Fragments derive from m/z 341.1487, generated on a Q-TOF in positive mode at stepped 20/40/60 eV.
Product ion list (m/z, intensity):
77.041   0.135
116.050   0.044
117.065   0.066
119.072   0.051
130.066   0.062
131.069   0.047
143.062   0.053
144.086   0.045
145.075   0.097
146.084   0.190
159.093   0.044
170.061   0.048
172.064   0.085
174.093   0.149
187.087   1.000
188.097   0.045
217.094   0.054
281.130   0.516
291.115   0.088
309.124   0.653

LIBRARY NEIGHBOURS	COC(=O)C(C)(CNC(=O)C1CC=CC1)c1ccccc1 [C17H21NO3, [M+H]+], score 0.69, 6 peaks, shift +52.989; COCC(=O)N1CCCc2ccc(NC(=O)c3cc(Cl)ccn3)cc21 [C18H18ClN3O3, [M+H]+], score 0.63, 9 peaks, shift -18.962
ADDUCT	[M+H]+
NEUTRAL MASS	340.1423
FORMULA	C19H20N2O4
PRECURSOR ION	C19H21N2O4+
DIAGNOSTIC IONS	77.041 = phenyl
SMILES	COCN1C(=O)CCc2cc(NC(=O)COc3ccccc3)ccc21
